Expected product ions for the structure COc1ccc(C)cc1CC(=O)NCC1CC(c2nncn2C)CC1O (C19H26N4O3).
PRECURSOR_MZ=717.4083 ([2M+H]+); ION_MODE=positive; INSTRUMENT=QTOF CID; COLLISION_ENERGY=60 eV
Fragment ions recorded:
TALL (> 30 %): 162.104 [C9H12N3+],179.130 [C9H15N4+],197.140 [C9H17N4O+],359.209 [C19H27N4O3+]
MEDIUM (5–30 %): 135.082 [C9H11O+],180.114 [C9H14N3O+],341.197 [C19H25N4O2+]
CCS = 255.6
